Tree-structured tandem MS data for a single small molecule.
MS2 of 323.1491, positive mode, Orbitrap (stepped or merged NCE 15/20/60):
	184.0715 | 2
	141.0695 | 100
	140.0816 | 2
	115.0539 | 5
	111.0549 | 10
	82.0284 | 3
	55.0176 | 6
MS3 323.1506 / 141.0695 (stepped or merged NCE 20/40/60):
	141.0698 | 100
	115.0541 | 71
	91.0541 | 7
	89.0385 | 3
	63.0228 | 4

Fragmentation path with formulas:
C18H19N4O2+, minus C7H10N4O2 gives C11H9+
adduct	[M+H]+
formula	C18H18N4O2
smiles	Cc1noc(C2CN(C(=O)NCc3cccc4ccccc34)C2)n1
name	3-(3-methyl-1,2,4-oxadiazol-5-yl)-N-[(naphthalen-1-yl)methyl]azetidine-1-carboxamide
